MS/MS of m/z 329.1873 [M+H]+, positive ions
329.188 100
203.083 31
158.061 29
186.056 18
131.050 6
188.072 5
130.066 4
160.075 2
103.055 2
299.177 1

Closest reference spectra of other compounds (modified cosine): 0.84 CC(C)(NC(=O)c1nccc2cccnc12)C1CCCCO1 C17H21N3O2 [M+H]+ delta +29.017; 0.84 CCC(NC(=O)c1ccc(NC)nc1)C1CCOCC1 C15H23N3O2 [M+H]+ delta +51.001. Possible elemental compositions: C16H31ClF2S (-0.9 ppm), C19H24N2O3 (+4.1 ppm), C19H24F4 (-4.2 ppm); 37 CHNOPSFCl formulas within 10 ppm. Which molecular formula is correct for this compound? C19H24N2O3. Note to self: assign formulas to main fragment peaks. 203.083 C11H11N2O2+, 188.072 C11H10NO2+, 186.056 C11H8NO2+, 158.061 C10H8NO+, 130.066 C9H8N+. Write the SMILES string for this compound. Cc1nc2ccc(O)cc2cc1C(=O)NC(C1CC1)C(C)(C)CO. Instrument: Bruker timsTOF Pro 2. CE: stepped 20/40/60 eV. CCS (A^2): 184.8.
